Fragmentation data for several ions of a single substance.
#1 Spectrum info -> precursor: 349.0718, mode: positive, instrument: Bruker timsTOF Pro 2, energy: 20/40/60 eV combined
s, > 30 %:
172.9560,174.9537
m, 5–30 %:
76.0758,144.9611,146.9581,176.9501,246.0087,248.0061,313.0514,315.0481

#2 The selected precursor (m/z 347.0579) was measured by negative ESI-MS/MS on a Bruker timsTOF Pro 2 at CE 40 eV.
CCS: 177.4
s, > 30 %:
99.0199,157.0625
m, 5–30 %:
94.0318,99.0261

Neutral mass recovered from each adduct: 348.0645 from 349.0718 as [M+H]+; 348.0652 from 347.0579 as [M-H]-.
1. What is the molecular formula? C14H18Cl2N2O4
2. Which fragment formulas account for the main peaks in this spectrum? from the [M-H]- precursor, 157.0625 C6H9N2O3-, 94.0318 C5H4NO-
3. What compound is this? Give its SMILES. CC(CO)NC(=O)C(NC(=O)c1cc(Cl)ccc1Cl)C(C)O
